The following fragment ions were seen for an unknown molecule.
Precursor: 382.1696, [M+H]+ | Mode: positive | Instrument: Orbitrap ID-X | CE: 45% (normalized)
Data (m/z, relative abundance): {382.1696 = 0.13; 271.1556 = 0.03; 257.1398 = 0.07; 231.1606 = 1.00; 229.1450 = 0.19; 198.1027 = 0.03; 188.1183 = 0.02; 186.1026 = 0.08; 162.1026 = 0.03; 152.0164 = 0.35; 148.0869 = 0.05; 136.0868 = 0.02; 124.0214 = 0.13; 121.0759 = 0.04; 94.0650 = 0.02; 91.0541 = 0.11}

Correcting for [M+H]+, the parent compound comes out at 382.1696 - 1.0073 = 381.1623 Da.
The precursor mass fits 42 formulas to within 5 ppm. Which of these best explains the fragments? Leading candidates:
C20H23N5OS 0.0 ppm, 100%
C12H25ClFN9S -0.8 ppm, 78%
C17H21F2N5O3 +2.8 ppm, 78%
C17H24FN5O2S -3.0 ppm, 100%
Rather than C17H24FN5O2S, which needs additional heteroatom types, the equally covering C20H23N5OS is selected (0.0 ppm, RDBE 12).
Formulas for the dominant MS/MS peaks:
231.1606 C13H19N4+, loss of C7H5NOS
229.1450 C13H17N4+, loss of C7H7NOS
186.1026 C11H12N3+, loss of C9H12N2OS
152.0164 C7H6NOS+, loss of C13H18N4
124.0214 C6H6NS+, loss of C14H18N4O
Fragment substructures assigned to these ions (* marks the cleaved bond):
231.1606 *N1CC2CN(c3ccc(C4CC4)nn3)CC2C1
229.1450 *N1CC2CN(c3ccc(C4CC4)nn3)CC2C1
186.1026 *C1CN(c2ccc(C3CC3)nn2)CC1*
152.0164 *C(=O)CSc1ccncc1
Our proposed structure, O=C(CSc1ccncc1)N1CC2CN(c3ccc(C4CC4)nn3)CC2C1, matches the formula C20H23N5OS.
Configuration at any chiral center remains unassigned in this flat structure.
